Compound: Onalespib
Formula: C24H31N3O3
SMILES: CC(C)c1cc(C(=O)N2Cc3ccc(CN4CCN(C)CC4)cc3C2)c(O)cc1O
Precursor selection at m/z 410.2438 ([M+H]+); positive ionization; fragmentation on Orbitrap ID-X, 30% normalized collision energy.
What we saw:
132.0807 127 C9H10N+
232.1815 999 C14H22N3+
310.1448 189 C19H20NO3+
